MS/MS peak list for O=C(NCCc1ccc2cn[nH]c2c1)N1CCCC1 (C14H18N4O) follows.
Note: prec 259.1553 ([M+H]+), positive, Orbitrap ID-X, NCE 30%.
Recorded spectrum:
55.054 [0.145] <C4H7+>
72.080 [0.534] <C4H10N+>
98.060 [1.000] <C5H8NO+>
145.076 [0.122] <C9H9N2+>
